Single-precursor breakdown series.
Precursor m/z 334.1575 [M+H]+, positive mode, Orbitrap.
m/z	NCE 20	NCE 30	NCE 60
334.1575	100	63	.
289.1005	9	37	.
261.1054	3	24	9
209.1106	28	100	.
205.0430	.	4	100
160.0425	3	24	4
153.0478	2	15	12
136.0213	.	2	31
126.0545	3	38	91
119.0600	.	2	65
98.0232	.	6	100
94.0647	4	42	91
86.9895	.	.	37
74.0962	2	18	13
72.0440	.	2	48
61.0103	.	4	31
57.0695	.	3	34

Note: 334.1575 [C17H24N3O2S+] is the top peak at low CE, replaced by 98.0232 [C4H4NO2+] once the energy is high.
What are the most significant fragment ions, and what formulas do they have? 289.1005 C15H17N2O2S+; 261.1054 C14H17N2OS+; 209.1106 C11H17N2S+; 205.0430 C10H9N2OS+; 160.0425 C6H10NO2S+; 153.0478 C7H9N2S+; 136.0213 C7H6NS+; 126.0545 C6H8NO2+
Anyone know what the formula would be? C17H23N3O2S
What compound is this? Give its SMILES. CCCCN1C(=O)C(CC(=O)NCC)SC1=Nc1ccccc1
